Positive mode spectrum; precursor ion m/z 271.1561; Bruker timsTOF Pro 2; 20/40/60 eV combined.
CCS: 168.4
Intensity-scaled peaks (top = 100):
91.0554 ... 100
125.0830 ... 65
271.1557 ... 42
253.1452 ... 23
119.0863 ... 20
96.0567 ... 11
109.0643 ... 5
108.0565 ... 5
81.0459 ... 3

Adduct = [M+H]+
Neutral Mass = 270.1481
Formula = C15H18N4O
Groups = amide; aniline nitrogen; benzene ring; pyrimidine
Smiles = CCC(C(=O)NCc1nccc(N)n1)c1ccccc1
